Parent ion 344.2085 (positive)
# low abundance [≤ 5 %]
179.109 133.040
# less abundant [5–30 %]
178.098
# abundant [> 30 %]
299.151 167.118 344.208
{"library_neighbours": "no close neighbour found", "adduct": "[M+H]+", "candidate_formulas": "C18H25N5O2 (+1.2 ppm), C14H30FNO7 (+1.7 ppm), C15H26FN5O3 (-2.2 ppm), C11H30N5O5P (+8.1 ppm); 28 CHNOPSFCl formulas within 10 ppm", "formula": "C18H25N5O2", "fragments": "299.151 C16H19N4O2+, 178.098 C9H12N3O+, 167.118 C9H15N2O+", "neutral_losses": "C2H7N (dimethylamine or ethylamine) to 299.151", "smiles": "CCNC(=O)c1ccc(NCC2CCCOC2c2ccnn2C)nc1", "instrument": "Bruker timsTOF Pro 2", "collision_energy": "20 eV", "ccs": "179.3"}
